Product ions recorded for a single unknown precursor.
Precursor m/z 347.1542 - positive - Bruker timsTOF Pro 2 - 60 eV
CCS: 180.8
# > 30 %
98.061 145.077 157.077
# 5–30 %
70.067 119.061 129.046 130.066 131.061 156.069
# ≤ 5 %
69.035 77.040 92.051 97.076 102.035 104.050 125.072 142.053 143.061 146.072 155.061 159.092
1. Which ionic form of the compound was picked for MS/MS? [M+H]+
2. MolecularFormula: C17H22N4O2S
3. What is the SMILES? CSCCC(NC(=O)CN1CCCC1=O)c1nc2ccccc2[nH]1
